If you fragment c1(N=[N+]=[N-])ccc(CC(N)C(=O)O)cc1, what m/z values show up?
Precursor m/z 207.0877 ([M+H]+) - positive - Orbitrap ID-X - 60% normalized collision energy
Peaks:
S, 30-100%: m/z 79.0540 [C6H7+], 89.0383 [C7H5+], 106.0649
M, 5-30%: m/z 65.0384, 77.0383 [C6H5+], 80.0492, 95.0489, 116.0493 [C8H6N+]
